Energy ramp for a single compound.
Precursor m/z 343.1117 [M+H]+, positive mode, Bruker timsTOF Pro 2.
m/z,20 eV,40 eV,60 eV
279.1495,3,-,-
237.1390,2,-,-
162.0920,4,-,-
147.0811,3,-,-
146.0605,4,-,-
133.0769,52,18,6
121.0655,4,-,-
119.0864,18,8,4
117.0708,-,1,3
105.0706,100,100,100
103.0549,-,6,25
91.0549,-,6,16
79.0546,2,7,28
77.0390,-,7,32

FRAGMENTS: 133.0769 C8H9N2+, 105.0706 C8H9+, 103.0549 C8H7+, 91.0549 C7H7+, 79.0546 C6H7+, 77.0390 C6H5+
FORMULA: C18H18N2O3S
SMILES: C(c1cccc(C)c1)S(=O)(=O)Cc1nc(-c2ccc(C)cc2)no1
